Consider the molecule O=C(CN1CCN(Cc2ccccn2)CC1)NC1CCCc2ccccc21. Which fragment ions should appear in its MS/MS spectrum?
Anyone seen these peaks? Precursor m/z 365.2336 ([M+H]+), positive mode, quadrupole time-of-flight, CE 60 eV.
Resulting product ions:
Mz: [83.0607, 91.0547, 92.0519, 97.0763, 98.0844, 106.0654, 111.0918, 115.0547, 116.0625, 118.0659, 128.0632, 129.0706, 131.0861, 133.0761, 135.0924, 147.0922]
height: [35, 663, 132, 69, 220, 43, 26, 96, 172, 50, 28, 169, 999, 59, 47, 38]
